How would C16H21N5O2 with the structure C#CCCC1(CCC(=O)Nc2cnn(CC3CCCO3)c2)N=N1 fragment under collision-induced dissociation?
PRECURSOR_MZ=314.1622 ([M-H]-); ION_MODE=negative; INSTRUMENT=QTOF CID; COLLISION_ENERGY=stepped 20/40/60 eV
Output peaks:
314.1617 Th, 1.00;
147.0565 Th, 0.28;
119.0612 Th, 0.14;
164.0815 Th, 0.08;
202.0999 Th, 0.07;
93.0717 Th, 0.06;
132.0557 Th, 0.04;
286.1604 Th, 0.03;
121.0770 Th, 0.03;
173.0588 Th, 0.03;
93.0477 Th, 0.02;
67.0311 Th, 0.02
CCS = 192.5
